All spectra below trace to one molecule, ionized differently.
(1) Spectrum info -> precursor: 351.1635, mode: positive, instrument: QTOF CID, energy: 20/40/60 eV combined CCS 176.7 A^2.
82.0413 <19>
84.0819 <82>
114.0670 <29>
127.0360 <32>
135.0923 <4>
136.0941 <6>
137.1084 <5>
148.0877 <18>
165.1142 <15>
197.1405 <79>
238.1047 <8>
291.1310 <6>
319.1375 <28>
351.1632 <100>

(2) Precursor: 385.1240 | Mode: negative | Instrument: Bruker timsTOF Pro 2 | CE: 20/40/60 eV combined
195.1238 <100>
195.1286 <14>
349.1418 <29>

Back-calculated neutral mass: 350.1562 from 351.1635 as [M+H]+, 350.1546 from 385.1240 as [M+Cl]-.
{"formula": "C17H20F2N4O2", "fragments": "from the [M+Cl]- precursor, 195.1238 C9H15N4O-", "smiles": "COCc1n[nH]c(C2CCCCN2C(=O)Cc2cccc(F)c2F)n1"}
